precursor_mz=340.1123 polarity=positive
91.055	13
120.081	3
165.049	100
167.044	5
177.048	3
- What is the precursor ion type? [M+H]+
- Which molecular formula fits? C18H17N3O2S
- Fragmentation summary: 177.048 C9H9N2S+, 165.049 C8H9N2S+, 91.055 C7H7+
- Hydrogen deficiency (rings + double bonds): 12
- Moieties: amide; benzene ring; thiazole
- Identify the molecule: N-{[(4-methyl-1,3-benzothiazol-2-yl)carbamoyl]methyl}-2-phenylacetamide
- SMILES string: c1cccc(CC(=O)NCC(=O)Nc2nc3c(C)cccc3s2)c1
- Instrument: Bruker timsTOF Pro 2
- CE: 40 eV
- Collision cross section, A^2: 182.2
